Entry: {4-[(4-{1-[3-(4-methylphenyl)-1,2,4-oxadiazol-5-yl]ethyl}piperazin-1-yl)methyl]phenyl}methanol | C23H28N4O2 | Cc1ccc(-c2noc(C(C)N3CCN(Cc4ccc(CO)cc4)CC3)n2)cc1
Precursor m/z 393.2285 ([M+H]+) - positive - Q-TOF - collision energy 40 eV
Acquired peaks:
233.1654 / 100.0
176.1072 / 9.2
121.0651 / 92.2
113.1074 / 6.8
112.0995 / 7.0
111.0920 / 6.6
93.0703 / 15.2
91.0547 / 4.9
84.0811 / 16.2
77.0388 / 4.0
